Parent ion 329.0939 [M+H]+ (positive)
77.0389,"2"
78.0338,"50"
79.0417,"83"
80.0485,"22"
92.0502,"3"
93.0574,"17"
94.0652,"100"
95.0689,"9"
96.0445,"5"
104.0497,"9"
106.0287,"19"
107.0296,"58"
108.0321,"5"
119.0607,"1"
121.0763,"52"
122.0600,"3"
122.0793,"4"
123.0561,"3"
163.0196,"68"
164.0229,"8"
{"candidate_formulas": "C17H13FN2O4 (+2.1 ppm), C15H18F2N2S2 (-4.0 ppm), C25H12O (-6.7 ppm); 82 CHNOPSFCl formulas within 10 ppm", "formula": "C17H13FN2O4", "rdbe": "12", "smiles": "O=C(NCCOC(=O)c1cc2cc(F)ccc2o1)c1ccncc1", "name": "2-[(pyridin-4-yl)formamido]ethyl 5-fluoro-1-benzofuran-2-carboxylate", "instrument": "Bruker timsTOF Pro 2", "collision_energy": "60 eV", "ccs": "185.1"}
